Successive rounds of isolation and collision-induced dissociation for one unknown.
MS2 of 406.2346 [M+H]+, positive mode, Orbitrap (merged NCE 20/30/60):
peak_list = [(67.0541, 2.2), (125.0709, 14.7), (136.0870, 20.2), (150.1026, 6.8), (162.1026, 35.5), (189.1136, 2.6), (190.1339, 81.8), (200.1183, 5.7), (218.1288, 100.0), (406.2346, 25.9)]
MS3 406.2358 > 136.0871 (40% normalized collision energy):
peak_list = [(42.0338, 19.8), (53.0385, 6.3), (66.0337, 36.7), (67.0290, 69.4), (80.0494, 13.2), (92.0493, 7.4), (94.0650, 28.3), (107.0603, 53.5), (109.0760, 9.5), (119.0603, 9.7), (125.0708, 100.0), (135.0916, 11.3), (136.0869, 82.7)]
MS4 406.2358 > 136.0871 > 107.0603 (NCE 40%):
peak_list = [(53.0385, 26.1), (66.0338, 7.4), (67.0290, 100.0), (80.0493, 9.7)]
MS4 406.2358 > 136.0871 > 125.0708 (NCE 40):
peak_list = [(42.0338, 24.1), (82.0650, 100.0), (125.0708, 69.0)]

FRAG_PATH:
C22H28N7O+ -(C15H18N4O)-> C7H10N3+ -(CH3N)-> C6H7N2+
formula: C22H27N7O
smiles: Cc1cc(C)nc(N2CCCC(C(=O)Nc3n[nH]c(CCc4ccccc4)n3)C2)n1
